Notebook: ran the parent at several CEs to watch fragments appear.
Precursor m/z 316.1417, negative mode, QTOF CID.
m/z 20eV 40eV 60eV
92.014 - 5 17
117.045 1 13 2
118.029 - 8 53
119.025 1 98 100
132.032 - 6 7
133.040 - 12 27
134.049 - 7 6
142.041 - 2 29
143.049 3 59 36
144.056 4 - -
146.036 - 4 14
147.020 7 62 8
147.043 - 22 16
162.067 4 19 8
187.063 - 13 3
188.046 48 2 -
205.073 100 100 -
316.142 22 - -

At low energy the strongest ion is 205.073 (C9H9N4O2-), but at high energy 119.025 (C6H3N2O-) outgrows it.
adduct	[M-H]-
fragments	205.073 C9H9N4O2-; 188.046 C9H6N3O2-; 187.063 C9H7N4O-; 162.067 C8H8N3O-; 146.036 C7H4N3O-; 142.041 C8H4N3-; 133.040 C7H5N2O-; 119.025 C6H3N2O-
formula	C15H19N5O3
smiles	Cc1nn(CC(=O)NC(=O)NC2CCCC2)c(=O)c(C#N)c1C
